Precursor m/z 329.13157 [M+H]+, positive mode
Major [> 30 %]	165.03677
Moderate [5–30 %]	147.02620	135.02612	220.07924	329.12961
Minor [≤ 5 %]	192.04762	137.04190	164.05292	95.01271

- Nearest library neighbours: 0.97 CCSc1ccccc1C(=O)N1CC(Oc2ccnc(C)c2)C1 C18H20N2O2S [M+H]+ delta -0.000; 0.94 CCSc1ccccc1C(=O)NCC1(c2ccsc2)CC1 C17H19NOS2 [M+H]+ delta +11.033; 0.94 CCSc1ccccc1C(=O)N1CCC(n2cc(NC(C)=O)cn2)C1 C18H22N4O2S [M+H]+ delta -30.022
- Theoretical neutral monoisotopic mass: 328.1245
- Formula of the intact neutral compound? C18H20N2O2S
- Annotate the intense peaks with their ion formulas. 220.07924 C12H14NOS+; 192.04762 C10H10NOS+; 165.03677 C9H9OS+; 135.02612 C8H7S+
- What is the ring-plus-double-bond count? 10
- Molecular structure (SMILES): c1cc(OC2CCCN(C(=O)c3ccccc3SC)C2)ccn1
- Instrument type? Orbitrap ID-X
- Collision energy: 30% (normalized)
